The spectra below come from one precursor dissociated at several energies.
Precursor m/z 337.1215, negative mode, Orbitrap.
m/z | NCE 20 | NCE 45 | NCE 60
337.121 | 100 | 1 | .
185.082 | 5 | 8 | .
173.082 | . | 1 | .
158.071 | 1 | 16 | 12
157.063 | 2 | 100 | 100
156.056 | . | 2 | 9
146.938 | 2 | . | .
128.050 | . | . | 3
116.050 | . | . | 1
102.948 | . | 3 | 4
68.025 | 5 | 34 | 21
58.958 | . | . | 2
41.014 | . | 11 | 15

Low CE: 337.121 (C19H18ClN4-) most intense. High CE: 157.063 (C9H7N3-) most intense.
Adduct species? [M-H]-. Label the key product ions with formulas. 158.071 C9H8N3-; 157.063 C9H7N3-; 68.025 C2H2N3-. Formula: C19H19ClN4. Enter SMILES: n1cnc(C(NCC2(c3cccc(Cl)c3)CC2)c2ccccc2)[nH]1.
